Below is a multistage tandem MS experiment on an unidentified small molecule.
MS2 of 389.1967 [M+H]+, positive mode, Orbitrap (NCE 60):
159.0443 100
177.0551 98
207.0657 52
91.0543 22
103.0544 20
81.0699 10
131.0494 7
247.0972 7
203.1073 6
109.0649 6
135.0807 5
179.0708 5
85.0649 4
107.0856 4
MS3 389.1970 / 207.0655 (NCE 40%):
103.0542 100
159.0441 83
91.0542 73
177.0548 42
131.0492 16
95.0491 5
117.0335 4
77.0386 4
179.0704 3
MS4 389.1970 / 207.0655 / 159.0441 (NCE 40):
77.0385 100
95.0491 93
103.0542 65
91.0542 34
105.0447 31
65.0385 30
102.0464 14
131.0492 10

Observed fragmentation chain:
C22H29O6+, minus C11H18O2 gives C11H11O4+, minus CH4O2 gives C10H7O2+
Formula	C22H28O6
Class	Terpene lactones
Smiles	COc1c(C)c2c(c(O)c1CC=C(C)CCC=C(C)CCC(=O)O)C(=O)OC2
Name	Mycophenolic acid IV
